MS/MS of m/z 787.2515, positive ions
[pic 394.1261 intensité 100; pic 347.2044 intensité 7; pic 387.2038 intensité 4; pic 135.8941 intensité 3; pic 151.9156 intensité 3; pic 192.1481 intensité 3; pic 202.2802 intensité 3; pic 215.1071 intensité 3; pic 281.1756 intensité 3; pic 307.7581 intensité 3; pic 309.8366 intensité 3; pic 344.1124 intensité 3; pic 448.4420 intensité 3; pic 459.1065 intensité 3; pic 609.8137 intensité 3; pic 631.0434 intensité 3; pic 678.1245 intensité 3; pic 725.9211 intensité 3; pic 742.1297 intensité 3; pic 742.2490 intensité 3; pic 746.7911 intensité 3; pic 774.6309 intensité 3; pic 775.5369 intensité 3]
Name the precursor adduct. [2M+H]+. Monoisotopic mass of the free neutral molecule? 393.1210. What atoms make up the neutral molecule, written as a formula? C20H21F2NO3S. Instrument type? Bruker timsTOF Pro 2. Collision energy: 40 eV. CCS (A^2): 256.2.
